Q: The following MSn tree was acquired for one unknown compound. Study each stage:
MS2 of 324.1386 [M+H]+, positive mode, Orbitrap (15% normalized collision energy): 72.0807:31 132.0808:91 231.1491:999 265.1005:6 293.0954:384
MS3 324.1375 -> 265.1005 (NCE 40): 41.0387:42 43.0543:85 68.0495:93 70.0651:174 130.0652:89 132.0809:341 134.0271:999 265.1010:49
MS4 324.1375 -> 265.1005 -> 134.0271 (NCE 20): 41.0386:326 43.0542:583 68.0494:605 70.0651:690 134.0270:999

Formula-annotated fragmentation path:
C15H22N3O3S+ -(C2H5NO)-> C13H17N2O2S+ -(C9H9N)-> C4H8NO2S+
{"formula": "C15H21N3O3S", "smiles": "CNS(=O)(=O)N1Cc2ccccc2CC1C(=O)N1CCCC1", "name": "N-methyl-3-(pyrrolidine-1-carbonyl)-1,2,3,4-tetrahydroisoquinoline-2-sulfonamide"}
